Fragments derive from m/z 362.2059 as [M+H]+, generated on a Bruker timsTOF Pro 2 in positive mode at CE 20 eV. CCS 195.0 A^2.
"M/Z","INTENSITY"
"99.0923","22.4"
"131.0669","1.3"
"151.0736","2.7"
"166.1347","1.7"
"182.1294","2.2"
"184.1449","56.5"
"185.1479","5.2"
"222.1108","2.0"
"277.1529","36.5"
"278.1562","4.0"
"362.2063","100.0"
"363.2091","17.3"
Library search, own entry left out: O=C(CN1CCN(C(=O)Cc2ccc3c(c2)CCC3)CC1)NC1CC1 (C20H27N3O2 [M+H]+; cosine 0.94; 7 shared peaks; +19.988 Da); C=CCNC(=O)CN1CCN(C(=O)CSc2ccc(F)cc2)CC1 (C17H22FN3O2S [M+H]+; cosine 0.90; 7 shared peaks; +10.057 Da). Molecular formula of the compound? C17H26F3N3O2. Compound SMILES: C=CCNC(=O)CN1CCN(C(=O)C2CCCC(C(F)(F)F)C2)CC1. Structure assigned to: N-(prop-2-en-1-yl)-2-{4-[3-(trifluoromethyl)cyclohexanecarbonyl]piperazin-1-yl}acetamide.
